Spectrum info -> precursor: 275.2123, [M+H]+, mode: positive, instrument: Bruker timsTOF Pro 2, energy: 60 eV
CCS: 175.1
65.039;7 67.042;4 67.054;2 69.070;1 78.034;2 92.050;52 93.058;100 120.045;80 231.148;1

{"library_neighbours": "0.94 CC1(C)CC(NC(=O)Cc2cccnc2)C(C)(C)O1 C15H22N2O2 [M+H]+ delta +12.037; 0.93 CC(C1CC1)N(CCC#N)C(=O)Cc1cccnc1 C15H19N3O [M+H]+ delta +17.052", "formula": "C17H26N2O", "fragments": "120.045 C7H6NO+, 93.058 C6H7N+, 92.050 C6H6N+", "smiles": "CCC1(CC)CCCN(C(=O)Cc2cccnc2)CC1"}
